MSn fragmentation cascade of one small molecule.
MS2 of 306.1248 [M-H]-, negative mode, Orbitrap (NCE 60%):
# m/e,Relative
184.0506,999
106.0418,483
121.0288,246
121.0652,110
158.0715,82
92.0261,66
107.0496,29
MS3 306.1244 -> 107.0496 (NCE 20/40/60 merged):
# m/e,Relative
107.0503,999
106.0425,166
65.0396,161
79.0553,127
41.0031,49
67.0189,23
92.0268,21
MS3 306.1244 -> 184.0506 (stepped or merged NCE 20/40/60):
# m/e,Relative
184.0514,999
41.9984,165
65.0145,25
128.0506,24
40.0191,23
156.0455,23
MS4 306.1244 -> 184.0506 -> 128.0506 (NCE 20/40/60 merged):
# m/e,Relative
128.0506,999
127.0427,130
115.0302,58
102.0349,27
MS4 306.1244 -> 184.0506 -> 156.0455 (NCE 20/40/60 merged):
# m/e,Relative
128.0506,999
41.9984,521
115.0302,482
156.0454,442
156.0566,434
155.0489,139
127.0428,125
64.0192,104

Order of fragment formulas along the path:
C18H16N3O2- -(C11H9N3O)-> C7H7O-
C18H16N3O2- -(C8H10O)-> C10H6N3O- -(CN2O)-> C9H6N-
C18H16N3O2- -(C8H10O)-> C10H6N3O- -(N2)-> C10H6NO-
Formula	C18H17N3O2
Smiles	COc1cccc(CC(=O)Nc2ccc(-c3ccn[nH]3)cc2)c1
